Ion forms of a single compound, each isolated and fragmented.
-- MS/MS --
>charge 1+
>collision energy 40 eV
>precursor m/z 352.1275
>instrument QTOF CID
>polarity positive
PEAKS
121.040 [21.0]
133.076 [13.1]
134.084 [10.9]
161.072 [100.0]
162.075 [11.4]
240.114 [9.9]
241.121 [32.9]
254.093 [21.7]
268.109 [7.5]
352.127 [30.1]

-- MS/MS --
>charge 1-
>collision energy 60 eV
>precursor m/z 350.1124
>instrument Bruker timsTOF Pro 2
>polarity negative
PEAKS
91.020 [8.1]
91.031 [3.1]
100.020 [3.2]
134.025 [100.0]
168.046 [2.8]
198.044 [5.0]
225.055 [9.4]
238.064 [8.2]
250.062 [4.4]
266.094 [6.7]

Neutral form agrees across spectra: 351.1202 from 352.1275 as [M+H]+; 351.1197 from 350.1124 as [M-H]-.
1. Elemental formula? C17H16F3N3O2
2. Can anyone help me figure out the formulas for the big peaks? from the [M-H]- precursor, 266.094 C15H12N3O2-, 238.064 C13H8N3O2-, 134.025 C7H4NO2-
3. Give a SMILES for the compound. O=C(Nc1cccc(OCC(F)(F)F)c1)c1ccc(NC2CC2)nc1
